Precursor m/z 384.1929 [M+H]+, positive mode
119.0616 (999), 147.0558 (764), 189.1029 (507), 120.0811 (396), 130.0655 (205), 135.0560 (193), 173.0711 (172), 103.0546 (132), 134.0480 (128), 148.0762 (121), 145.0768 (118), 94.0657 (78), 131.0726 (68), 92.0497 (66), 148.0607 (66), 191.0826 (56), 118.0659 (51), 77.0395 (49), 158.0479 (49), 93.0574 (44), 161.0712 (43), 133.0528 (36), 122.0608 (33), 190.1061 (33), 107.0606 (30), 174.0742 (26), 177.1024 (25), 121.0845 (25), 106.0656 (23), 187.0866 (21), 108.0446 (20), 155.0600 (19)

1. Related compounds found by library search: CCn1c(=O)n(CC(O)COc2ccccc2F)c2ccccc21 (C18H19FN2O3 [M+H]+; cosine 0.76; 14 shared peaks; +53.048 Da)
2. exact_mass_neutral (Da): 383.1845
3. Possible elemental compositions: C16H28F3N3O2S (+0.5 ppm), C21H25N3O4 (+2.9 ppm), C26H25NO2 (-7.6 ppm); 66 CHNOPSFCl formulas within 10 ppm
4. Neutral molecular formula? C21H25N3O4
5. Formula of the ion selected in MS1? C21H26N3O4+
6. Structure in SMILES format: CCCn1c(=O)n(CC(O)COc2ccc(NC(C)=O)cc2)c2ccccc21
7. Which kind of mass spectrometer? Bruker timsTOF Pro 2
8. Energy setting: 60 eV
9. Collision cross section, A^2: 184.1
